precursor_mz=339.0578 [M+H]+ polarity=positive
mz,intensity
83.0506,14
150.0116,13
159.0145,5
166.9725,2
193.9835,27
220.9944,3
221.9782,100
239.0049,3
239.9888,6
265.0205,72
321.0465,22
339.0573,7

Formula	C15H15ClN2O3S
Precursor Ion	C15H16ClN2O3S+
Groups	carboxylic acid, amide, benzene ring, thiazole, aryl chloride
Smiles	CC(NC(=O)c1csc(-c2ccc(Cl)cc2)n1)C(C)C(=O)O
Instrument	Bruker timsTOF Pro 2
Collision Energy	20/40/60 eV combined
Ccs	180.1
